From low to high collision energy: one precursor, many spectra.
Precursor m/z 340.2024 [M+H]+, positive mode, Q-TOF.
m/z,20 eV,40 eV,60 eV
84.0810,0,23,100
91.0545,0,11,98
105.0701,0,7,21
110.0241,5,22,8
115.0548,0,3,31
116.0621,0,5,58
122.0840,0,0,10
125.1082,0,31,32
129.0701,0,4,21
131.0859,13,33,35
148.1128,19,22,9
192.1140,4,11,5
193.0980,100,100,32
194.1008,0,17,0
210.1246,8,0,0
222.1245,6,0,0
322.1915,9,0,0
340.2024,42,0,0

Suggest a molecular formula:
C20H25N3O2
Connectivity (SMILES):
Cc1ccccc1C1CC1NC(=O)c1c(C)nc(C(C)(C)C)[nH]c1=O
Can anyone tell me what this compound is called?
2-tert-butyl-4-methyl-N-[2-(2-methylphenyl)cyclopropyl]-6-oxo-1,6-dihydropyrimidine-5-carboxamide
